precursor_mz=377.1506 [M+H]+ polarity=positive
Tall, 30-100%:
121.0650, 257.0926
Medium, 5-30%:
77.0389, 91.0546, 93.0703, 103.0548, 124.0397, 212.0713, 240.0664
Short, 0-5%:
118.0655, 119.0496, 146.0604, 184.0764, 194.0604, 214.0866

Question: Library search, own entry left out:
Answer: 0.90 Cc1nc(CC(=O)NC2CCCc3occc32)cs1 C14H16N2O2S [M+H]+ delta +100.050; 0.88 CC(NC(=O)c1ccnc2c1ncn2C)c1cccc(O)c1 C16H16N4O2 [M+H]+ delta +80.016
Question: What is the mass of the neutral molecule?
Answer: 376.1423
Question: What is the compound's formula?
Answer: C22H20N2O4
Question: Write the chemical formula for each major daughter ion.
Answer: 257.0926 C14H13N2O3+, 240.0664 C14H10NO3+, 212.0713 C13H10NO2+, 121.0650 C8H9O+, 103.0548 C8H7+
Question: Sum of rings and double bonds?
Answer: 14
Question: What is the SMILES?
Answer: O=C(NC1CCCc2occc21)c1occc1CN1C(=O)Cc2ccccc21
Question: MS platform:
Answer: Bruker timsTOF Pro 2
Question: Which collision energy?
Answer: stepped 20/40/60 eV
Question: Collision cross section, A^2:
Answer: 190.8
